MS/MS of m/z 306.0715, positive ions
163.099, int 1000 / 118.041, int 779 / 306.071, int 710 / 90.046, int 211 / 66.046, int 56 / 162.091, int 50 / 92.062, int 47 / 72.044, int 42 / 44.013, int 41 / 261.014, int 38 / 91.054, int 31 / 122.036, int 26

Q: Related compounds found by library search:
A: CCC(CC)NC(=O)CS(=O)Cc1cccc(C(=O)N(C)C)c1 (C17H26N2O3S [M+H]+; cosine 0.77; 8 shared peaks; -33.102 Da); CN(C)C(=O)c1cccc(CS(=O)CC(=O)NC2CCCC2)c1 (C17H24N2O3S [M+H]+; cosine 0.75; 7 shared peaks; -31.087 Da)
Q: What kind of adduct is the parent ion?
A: [M+H]+
Q: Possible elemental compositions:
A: C16H16ClNOS (+0.4 ppm), C15H16NO2PS (+0.9 ppm), C12H17FNO3PS (-2.8 ppm), C13H17ClFNO2S (-3.4 ppm), C12H14F2NO4P (+4.5 ppm); 27 CHNOPSFCl formulas within 5 ppm
Q: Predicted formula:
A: C16H16ClNOS
Q: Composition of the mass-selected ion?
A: C16H17ClNOS+
Q: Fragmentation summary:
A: 163.099 C10H13NO+; 162.091 C10H12NO+; 92.062 C7H8+; 90.046 C7H6+; 72.044 C3H6NO+
Q: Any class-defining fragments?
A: 91.054 = benzyl/tropylium
Q: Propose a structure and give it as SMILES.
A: CCNC(=O)c1ccc(CSc2ccc(Cl)cc2)cc1
Q: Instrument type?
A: Orbitrap ID-X
Q: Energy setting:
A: stepped or merged NCE 20/30/60
